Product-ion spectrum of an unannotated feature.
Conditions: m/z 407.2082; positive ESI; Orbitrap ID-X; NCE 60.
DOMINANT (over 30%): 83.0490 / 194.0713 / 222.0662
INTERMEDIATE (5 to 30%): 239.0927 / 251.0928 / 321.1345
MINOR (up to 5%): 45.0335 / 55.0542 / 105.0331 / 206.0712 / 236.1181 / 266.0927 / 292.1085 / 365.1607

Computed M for [M+H]+: 407.2082 - 1.0073 = 406.2009
The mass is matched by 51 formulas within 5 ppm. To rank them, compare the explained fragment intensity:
C23H26N4O3 +1.1 ppm, 100%
C16H31F4N2O3P +0.2 ppm, 99%
C19H30F3N2O2P +3.0 ppm, 86%
C17H31ClF4N2O2 -0.2 ppm, 53%
Scoring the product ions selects C23H26N4O3 (mass error +1.1 ppm, RDBE 13).
Given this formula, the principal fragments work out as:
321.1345 C18H17N4O2+, loss of C5H10O
251.0928 C14H11N4O+, loss of C9H16O2
222.0662 C13H8N3O+, loss of C10H19NO2
194.0713 C12H8N3+, loss of C11H19NO3
83.0490 C5H7O+, loss of C18H20N4O2
55.0542 C4H7+, loss of C19H20N4O3
Portions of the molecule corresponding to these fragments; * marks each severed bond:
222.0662 *C(=O)c1cccc(-c2nc3cccnc3n2*)c1
194.0713 *c1cccc(-c2nc3cccnc3n2*)c1
With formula C23H26N4O3, the structure that explains the spectrum is CC(C)n1c(-c2cccc(C(=O)N3CCC4(CC3)OCCO4)c2)nc2cccnc21.
